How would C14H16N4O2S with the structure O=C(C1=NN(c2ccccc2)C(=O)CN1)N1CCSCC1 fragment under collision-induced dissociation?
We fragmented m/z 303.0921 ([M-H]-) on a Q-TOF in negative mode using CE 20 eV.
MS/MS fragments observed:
[
117.0463 = 20 <C7H5N2->
124.0519 = 19 <C5H6N3O->
147.0564 = 24 <C8H7N2O->
174.0672 = 59 <C9H8N3O->
200.0822 = 45 <C11H10N3O->
200.0894 = 6
243.0887 = 100 <C12H11N4O2->
303.0904 = 24 <C14H15N4O2S->
]
Ion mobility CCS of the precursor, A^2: 172.0
